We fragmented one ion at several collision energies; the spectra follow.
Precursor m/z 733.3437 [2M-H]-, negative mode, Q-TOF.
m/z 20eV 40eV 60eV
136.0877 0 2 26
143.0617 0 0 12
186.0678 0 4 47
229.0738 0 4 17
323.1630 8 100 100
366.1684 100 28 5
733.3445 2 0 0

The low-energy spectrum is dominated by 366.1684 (C18H20N7O2-), the high-energy spectrum by 323.1630 (C17H19N6O-).
1. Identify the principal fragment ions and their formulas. 366.1684 C18H20N7O2-, 323.1630 C17H19N6O-, 229.0738 C11H9N4O2-, 186.0678 C10H8N3O-, 143.0617 C9H7N2-, 136.0877 C7H10N3-
2. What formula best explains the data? C18H21N7O2
3. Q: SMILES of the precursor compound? Cc1nnc(C(NC(=O)c2cc(C(N)=O)n(-c3ccccc3)n2)C(C)C)[nH]1
